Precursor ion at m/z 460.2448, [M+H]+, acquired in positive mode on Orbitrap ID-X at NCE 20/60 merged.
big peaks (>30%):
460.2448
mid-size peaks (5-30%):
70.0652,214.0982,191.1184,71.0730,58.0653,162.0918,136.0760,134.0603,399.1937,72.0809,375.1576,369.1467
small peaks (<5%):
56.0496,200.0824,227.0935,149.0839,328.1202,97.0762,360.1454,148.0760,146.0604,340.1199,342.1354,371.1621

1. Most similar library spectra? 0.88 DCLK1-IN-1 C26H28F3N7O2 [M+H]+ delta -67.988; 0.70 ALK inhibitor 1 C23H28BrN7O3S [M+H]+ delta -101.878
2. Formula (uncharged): C25H29N7O2
3. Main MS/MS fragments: 191.1184 C11H15N2O+; 71.0730 C4H9N+; 70.0652 C4H8N+
4. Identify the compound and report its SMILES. COc1cc(N2CCN(C)CC2)ccc1Nc1ncc2c(n1)N(C)c1ccccc1C(=O)N2C
5. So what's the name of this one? ERK5-IN-1
